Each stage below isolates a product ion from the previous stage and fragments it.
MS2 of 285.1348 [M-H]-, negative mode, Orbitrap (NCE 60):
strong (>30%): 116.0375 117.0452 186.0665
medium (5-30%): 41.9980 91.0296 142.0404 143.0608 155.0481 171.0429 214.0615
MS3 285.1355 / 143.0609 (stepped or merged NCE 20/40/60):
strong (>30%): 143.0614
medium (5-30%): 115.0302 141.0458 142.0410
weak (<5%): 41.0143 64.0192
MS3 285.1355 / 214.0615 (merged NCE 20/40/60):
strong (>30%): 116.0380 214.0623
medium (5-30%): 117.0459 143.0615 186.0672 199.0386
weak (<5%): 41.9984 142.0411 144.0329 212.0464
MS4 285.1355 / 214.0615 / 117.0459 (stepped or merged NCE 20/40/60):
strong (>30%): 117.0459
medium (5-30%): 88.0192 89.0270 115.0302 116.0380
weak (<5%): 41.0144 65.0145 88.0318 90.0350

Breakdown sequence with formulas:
C15H17N4O2-, minus C4H9N gives C11H8N3O2-, minus C4H3NO2 gives C7H5N2-
Formula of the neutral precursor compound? C15H18N4O2. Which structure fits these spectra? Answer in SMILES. CC(NC(=O)c1ccc2cn[nH]c2c1)C(=O)N1CCCC1. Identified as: N-[1-oxo-1-(pyrrolidin-1-yl)propan-2-yl]-1H-indazole-6-carboxamide.
